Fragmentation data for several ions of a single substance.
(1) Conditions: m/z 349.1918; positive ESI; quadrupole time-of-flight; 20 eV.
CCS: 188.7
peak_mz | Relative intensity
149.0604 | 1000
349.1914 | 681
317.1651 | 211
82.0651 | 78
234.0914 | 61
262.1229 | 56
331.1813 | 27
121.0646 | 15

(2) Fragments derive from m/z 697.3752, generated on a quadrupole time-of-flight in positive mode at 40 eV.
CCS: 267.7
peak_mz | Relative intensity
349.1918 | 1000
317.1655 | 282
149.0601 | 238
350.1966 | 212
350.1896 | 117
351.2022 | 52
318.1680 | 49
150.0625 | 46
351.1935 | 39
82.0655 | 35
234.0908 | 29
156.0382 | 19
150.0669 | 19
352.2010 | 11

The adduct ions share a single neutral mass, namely 348.1845 from 349.1918 as [M+H]+, 348.1840 from 697.3752 as [2M+H]+.
{"formula": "C22H24N2O2", "fragments": "from the [M+H]+ precursor, 317.1651 C21H21N2O+, 149.0604 C9H9O2+, 82.0651 C5H8N+", "smiles": "COCc1cccc(C(=O)N2CCC(c3cc4ccccc4[nH]3)CC2)c1"}
